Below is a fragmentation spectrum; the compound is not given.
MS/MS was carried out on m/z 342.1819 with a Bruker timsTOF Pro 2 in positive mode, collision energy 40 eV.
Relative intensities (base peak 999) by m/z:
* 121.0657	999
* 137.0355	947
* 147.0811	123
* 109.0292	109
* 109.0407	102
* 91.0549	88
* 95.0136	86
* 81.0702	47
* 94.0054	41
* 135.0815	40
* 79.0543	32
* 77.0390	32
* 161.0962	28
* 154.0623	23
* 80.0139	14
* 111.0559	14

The [M+H]+ assignment implies a neutral mass of 342.1819 - 1.0073 = 341.1746 Da.
Candidate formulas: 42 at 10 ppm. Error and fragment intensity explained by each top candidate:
C12H23N9OS 0.0 ppm, 100%
C16H24FN3O4 -1.4 ppm, 100%
C19H23N3O3 +2.0 ppm, 100%
C17H28NO4P -2.8 ppm, 100%
Result: C19H23N3O3 (+2.0 ppm, RDBE 10). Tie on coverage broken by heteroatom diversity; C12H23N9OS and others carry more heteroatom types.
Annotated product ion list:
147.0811 C10H11O+, loss of C9H13N3O2
137.0355 C6H5N2O2+, loss of C13H19NO
135.0815 C9H11O+, loss of C10H13N3O2
121.0657 C8H9O+, loss of C11H15N3O2
109.0407 C5H5N2O+, loss of C14H19NO2
91.0549 C7H7+, loss of C12H17N3O3; benzyl/tropylium
81.0702 C6H9+, loss of C13H15N3O3
Cleaved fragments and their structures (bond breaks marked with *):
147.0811 *CCC(*)c1ccc(OC)cc1
137.0355 *C(=O)c1ccc(=O)n(C)n1
135.0815 *CC(*)c1ccc(OC)cc1
121.0657 *C(*)c1ccc(OC)cc1
Match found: C19H23N3O3 / COc1ccc(C2CCCCCN2C(=O)c2ccc(=O)n(C)n2)cc1
